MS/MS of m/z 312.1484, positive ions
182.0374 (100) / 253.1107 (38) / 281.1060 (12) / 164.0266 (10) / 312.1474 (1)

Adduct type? [M+H]+. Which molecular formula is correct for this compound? C15H22ClN3O2. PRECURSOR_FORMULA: C15H23ClN3O2+. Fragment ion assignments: 281.1060 C14H18ClN2O2+; 253.1107 C13H18ClN2O+; 182.0374 C9H9ClNO+. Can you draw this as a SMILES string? CCNc1ccc(Cl)cc1C(=O)NC(C(=O)NC)C(C)C. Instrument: Bruker timsTOF Pro 2. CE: 20 eV.
